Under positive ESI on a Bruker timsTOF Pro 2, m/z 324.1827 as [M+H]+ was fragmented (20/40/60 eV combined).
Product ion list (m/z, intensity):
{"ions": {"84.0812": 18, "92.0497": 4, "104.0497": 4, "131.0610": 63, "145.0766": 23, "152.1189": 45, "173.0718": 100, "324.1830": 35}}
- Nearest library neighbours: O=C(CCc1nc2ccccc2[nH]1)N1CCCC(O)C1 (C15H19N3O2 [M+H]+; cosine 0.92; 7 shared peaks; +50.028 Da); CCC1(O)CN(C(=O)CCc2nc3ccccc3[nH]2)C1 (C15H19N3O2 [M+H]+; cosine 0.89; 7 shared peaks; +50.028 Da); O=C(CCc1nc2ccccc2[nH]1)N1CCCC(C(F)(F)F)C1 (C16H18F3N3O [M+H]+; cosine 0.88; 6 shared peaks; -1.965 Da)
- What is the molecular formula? C18H21N5O
- Top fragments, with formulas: 173.0718 C10H9N2O+, 152.1189 C8H14N3+, 145.0766 C9H9N2+, 131.0610 C8H7N2+, 84.0812 C5H10N+
- Diagnostic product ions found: 84.0812 = tetrahydropyridinium (piperidine type)
- rdbe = 11
- Which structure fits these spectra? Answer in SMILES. O=C(CCc1nc2ccccc2[nH]1)N1CCCC(n2cccn2)C1
